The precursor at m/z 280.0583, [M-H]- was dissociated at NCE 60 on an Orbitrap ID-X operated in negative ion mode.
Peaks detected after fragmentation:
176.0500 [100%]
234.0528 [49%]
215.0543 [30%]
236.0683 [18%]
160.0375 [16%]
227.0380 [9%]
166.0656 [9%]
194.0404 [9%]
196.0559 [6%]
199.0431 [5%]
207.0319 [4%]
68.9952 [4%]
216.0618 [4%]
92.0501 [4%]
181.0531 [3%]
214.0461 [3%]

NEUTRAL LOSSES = CO2 (carbon dioxide) to 236.0683; CH2O2 (formic acid (or H2O + CO)) to 234.0528
FORMULA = C14H10F3NO2
SMILES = O=C(O)c1ccccc1Nc1cccc(C(F)(F)F)c1
NAME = flufenamic acid
